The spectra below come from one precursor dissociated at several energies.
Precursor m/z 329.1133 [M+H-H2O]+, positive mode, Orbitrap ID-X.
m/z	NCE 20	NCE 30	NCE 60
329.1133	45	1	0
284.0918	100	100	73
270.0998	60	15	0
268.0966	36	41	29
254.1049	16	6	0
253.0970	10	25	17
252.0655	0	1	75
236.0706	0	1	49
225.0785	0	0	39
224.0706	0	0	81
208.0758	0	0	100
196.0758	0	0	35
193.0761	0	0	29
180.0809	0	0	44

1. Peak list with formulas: 284.0918 C16H14NO4+; 270.0998 C15H14N2O3+; 268.0966 C16H14NO3+; 254.1049 C15H14N2O2+; 253.0970 C15H13N2O2+; 252.0655 C15H10NO3+; 236.0706 C15H10NO2+; 225.0785 C14H11NO2+
2. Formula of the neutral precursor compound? C17H18N2O6
3. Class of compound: Pyridines and derivatives / Hydropyridines
4. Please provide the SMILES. COC(=O)C1=C(C)NC(C)=C(C(=O)OC)C1c1ccccc1[N+](=O)[O-]
5. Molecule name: nifedipine
